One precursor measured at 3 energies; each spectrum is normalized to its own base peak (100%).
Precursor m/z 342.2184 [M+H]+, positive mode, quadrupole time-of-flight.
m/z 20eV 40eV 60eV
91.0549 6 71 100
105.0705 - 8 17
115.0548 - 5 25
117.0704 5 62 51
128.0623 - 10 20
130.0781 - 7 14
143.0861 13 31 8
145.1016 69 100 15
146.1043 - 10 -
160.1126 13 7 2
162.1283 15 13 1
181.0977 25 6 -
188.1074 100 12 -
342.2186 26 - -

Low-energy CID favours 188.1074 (C12H14NO+), whereas high-energy CID favours 91.0549 (C7H7+).
{"fragments": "188.1074 C12H14NO+, 181.0977 C9H13N2O2+, 162.1283 C11H16N+, 160.1126 C11H14N+, 145.1016 C11H13+, 143.0861 C11H11+, 130.0781 C10H10+, 128.0623 C10H8+", "formula": "C20H27N3O2", "name": "3-benzyl-N-[(1-cyclopropyl-5-oxopyrrolidin-3-yl)methyl]pyrrolidine-1-carboxamide", "smiles": "C(=O)(NCC1CC(=O)N(C2CC2)C1)N1CCC(Cc2ccccc2)C1"}
